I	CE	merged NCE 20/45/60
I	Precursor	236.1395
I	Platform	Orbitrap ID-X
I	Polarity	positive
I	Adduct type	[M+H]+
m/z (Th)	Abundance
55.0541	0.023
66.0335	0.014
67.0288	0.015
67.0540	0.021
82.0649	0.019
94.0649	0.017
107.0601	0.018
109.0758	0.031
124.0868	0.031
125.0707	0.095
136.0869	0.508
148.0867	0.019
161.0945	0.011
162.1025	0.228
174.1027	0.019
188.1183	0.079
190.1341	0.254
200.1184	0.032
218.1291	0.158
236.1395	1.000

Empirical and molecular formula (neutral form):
C12H17N3O2
Suggested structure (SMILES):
OC(=O)C1CCN(c2nc(C)cc(C)n2)CC1
